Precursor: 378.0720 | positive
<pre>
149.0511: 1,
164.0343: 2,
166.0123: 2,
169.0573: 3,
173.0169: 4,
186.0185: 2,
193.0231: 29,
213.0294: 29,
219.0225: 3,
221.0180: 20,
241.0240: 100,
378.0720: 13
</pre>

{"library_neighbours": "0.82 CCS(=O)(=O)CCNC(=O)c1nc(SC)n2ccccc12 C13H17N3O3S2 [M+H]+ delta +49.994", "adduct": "[M+H]+", "formula": "C17H13F2N3O3S", "fragments": "241.0240 C10H7F2N2OS+; 221.0180 C10H6FN2OS+; 193.0231 C9H6FN2S+; 173.0169 C9H5N2S+", "rdbe": "12", "groups": "amide, benzene ring, pyridine, thiophene", "smiles": "Cc1cc(C(F)F)nc2sc(C(=O)Nc3ccc4c(c3)OCO4)c(N)c12", "instrument": "Orbitrap ID-X", "collision_energy": "NCE 20/30/60 merged"}
